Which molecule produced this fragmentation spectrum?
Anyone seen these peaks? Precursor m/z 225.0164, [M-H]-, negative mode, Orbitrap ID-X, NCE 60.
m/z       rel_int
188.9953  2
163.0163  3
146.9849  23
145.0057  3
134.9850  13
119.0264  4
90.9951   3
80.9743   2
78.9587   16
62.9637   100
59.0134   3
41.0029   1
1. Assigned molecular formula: C6H11O7P
2. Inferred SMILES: O=C(O)CCC(CP(=O)(O)O)C(=O)O
